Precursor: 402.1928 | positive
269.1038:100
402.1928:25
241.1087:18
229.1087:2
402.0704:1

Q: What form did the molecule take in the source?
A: [M+H]+
Q: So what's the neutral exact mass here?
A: 401.1852
Q: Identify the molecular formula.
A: C23H23N5O2
Q: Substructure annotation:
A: amide; benzene ring
Q: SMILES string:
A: CCCc1nnc2c(=O)n(CC(=O)N3CCCc4ccccc43)c3ccccc3n12
Q: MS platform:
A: Orbitrap ID-X
Q: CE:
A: NCE 20%
